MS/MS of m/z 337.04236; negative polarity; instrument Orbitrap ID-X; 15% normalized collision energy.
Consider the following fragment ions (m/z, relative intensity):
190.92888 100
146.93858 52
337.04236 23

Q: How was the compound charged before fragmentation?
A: [M+Cl]-
Q: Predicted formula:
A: C15H14N2O3S
